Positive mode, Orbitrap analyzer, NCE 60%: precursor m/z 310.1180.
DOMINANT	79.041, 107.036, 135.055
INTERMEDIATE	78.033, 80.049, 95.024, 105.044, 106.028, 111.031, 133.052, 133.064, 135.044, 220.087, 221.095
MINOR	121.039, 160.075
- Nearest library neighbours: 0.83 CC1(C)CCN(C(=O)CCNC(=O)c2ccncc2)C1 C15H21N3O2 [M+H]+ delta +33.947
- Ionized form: [M+H]+
- How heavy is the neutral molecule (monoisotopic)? 309.1113
- Assigned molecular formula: C17H15N3O3
- Which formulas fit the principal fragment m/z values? 135.055 C7H7N2O+, 107.036 C6H5NO+, 79.041 C5H5N+
- The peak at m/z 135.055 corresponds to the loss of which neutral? C10H9NO2
- Canonical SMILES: c1cc(-c2cc(CNC(=O)c3ccncc3)no2)ccc1OC
